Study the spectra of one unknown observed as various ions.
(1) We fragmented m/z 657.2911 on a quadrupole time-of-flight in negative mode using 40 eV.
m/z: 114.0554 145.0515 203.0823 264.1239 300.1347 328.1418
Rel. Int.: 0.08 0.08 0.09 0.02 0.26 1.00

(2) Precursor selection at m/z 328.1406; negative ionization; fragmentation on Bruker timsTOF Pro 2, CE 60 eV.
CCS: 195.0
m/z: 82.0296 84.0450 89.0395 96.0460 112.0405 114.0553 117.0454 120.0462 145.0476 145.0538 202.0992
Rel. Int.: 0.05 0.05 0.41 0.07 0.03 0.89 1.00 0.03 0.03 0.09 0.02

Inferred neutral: 329.1492 from 657.2911 as [2M-H]-, 329.1479 from 328.1406 as [M-H]-
Based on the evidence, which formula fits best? C16H19N5O3. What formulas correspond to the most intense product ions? from the [2M-H]- precursor, 328.1418 C16H18N5O3-, 145.0515 C7H5N4-, 114.0554 C5H8NO2-. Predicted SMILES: O=C(O)C1CCN(C(=O)CCCn2nnc(-c3ccccc3)n2)C1.
